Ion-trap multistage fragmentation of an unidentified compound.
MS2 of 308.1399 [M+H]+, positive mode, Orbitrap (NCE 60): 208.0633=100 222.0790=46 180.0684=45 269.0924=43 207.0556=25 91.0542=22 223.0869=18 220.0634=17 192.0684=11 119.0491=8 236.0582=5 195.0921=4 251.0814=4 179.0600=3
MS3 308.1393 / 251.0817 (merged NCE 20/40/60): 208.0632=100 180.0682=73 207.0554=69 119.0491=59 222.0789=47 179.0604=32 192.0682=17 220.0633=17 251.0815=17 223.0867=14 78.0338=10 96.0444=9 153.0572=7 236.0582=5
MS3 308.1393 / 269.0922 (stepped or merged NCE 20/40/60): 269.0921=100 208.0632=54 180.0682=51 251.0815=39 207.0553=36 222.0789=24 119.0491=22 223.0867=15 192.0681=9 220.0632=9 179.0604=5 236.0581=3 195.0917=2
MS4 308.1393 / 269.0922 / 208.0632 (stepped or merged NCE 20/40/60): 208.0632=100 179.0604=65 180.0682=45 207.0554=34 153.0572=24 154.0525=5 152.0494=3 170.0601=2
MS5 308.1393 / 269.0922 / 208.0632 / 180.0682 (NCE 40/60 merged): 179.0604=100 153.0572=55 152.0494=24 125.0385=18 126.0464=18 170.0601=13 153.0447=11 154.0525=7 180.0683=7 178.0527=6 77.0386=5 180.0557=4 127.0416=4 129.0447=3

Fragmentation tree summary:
C18H18N3O2+, minus C3H7N gives C15H11N2O2+
{"formula": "C18H17N3O2", "smiles": "COc1ccc(-c2c(C(=O)NC3CC3)nc3ccccn23)cc1"}
